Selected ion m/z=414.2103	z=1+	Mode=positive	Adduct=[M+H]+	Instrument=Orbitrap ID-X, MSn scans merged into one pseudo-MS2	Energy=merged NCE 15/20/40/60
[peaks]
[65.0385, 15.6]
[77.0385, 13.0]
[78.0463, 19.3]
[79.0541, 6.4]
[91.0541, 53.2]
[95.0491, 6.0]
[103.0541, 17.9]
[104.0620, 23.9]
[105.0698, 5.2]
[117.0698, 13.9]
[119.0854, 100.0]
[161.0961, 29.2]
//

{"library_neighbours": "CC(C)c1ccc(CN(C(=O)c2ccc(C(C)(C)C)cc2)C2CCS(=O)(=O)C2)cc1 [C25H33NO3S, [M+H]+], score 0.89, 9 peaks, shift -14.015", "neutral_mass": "413.2025", "candidate_formulas": "C16H30ClF6N3 (-0.5 ppm), C24H31NO3S (+1.4 ppm), C14H32N5O7P (-2.2 ppm); 43 CHNOPSFCl formulas within 5 ppm", "formula": "C24H31NO3S", "fragments": "161.0961 C11H13O+; 119.0854 C9H11+; 117.0698 C9H9+; 104.0620 C8H8+; 103.0541 C8H7+; 91.0541 C7H7+; 78.0463 C6H6+; 77.0385 C6H5+", "smiles": "CCc1ccc(CN(C(=O)c2ccc(C(C)(C)C)cc2)C2CCS(=O)(=O)C2)cc1"}
